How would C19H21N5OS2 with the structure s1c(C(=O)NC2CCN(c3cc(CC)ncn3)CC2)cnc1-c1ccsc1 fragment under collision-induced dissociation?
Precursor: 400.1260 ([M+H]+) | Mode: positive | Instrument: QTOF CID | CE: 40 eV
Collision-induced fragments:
mz_array: [136.0877, 162.1035, 165.9788, 167.9945, 190.1351, 193.9736, 233.1404, 400.1269]
intensity_array: [0.37, 0.07, 0.38, 0.03, 0.29, 1.00, 0.04, 0.38]
ion: ["C7H10N3+", "C9H12N3+", "C7H4NS2+", "C7H6NS2+", "C11H16N3+", "C8H4NOS2+", "C12H17N4O+", "C19H22N5OS2+"]
